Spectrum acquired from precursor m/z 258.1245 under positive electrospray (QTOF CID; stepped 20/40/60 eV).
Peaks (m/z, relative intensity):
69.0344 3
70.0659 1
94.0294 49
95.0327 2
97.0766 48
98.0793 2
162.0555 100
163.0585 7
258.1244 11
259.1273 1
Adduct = [M+H]+
Formula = C14H15N3O2
Fragments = 162.0555 C9H8NO2+; 97.0766 C5H9N2+; 94.0294 C5H4NO+
Smiles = Cc1ncn(Cc2nc(-c3ccco3)oc2C)c1C
